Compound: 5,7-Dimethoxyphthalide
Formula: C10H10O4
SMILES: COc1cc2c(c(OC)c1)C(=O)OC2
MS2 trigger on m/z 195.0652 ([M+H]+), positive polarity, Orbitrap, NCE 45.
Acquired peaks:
79.054 / 32, 81.069 / 14, 91.054 / 10, 94.041 / 13, 95.049 / 13, 108.057 / 4,
109.064 / 100, 119.049 / 5, 121.064 / 5, 124.051 / 6, 135.044 / 10, 137.059 / 20,
139.075 / 9, 151.039 / 14, 165.054 / 13, 195.065 / 21
